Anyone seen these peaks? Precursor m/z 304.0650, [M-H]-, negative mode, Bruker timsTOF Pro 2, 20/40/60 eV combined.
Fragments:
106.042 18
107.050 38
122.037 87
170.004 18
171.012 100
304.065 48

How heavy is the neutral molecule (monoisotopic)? 305.0722
Formula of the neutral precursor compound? C15H15NO4S
Write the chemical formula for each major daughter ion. 171.012 C7H7O3S-, 170.004 C7H6O3S-, 107.050 C7H7O-
Candidate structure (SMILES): Cc1ccc(O)c(S(=O)(=O)N2CCOc3ccccc32)c1
Which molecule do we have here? 2-(3,4-dihydro-2H-1,4-benzoxazine-4-sulfonyl)-4-methylphenol
